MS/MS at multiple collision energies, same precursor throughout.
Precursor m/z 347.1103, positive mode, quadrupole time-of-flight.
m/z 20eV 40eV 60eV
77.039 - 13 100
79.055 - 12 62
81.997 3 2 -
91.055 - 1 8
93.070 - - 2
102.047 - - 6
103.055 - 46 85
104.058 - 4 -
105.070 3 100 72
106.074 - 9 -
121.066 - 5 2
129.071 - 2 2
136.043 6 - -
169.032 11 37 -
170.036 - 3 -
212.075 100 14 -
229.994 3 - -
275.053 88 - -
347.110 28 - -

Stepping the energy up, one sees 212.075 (C10H14NO2S+) lose its lead to 77.039 (C6H5+).
Adduct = [M+H]+
Formula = C14H22N2O4S2
Smiles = C1CC1CS(=O)(=O)NC(C)c1cccc(S(=O)(=O)N(C)C)c1
